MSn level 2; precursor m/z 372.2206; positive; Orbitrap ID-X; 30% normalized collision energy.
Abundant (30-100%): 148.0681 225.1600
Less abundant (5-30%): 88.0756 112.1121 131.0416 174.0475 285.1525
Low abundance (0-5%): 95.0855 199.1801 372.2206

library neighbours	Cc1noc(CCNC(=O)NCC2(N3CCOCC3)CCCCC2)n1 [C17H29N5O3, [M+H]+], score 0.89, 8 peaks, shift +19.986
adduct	[M+H]+
neutral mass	371.2133
formula	C17H27F2N5O2
precursor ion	C17H28F2N5O2+
smiles	O=C(NCc1nccn1C(F)F)NCC1(N2CCOCC2)CCCCC1
